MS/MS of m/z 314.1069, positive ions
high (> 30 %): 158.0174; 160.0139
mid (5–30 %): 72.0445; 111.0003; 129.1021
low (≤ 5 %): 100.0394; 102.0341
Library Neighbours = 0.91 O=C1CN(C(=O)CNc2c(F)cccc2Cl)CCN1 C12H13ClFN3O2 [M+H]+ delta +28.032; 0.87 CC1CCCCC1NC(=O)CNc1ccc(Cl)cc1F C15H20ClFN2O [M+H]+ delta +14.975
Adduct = [M+H]+
Formula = C14H17ClFN3O2
Fragments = 158.0174 C7H6ClFN+, 129.1021 C6H13N2O+, 100.0394 C4H6NO2+, 72.0445 C3H6NO+
Smiles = CN(CC(=O)NC1CC1)C(=O)CNc1ccc(Cl)cc1F
Instrument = Bruker timsTOF Pro 2
Collision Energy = 40 eV
Ccs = 171.5
